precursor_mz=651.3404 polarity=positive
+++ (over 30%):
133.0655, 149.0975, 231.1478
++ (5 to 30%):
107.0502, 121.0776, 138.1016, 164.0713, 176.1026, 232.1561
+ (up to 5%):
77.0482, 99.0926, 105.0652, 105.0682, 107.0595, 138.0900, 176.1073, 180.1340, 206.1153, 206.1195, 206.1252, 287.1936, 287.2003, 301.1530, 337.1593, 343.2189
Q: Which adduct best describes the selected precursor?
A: [2M+Na]+
Q: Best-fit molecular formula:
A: C17H22N4O2
Q: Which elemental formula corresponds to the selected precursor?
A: C34H44N8NaO4+
Q: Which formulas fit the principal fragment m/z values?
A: 176.1073 C11H14NO+; 138.1016 C7H12N3+; 133.0655 C9H9O+; 107.0595 C6H7N2+; 99.0926 C5H11N2+
Q: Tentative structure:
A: C(c1nc(C)no1)N1CCN(C(=O)c2cc(C)cc(C)c2)CC1
Q: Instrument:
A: Bruker timsTOF Pro 2
Q: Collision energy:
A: 60 eV
Q: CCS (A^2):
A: 260.0
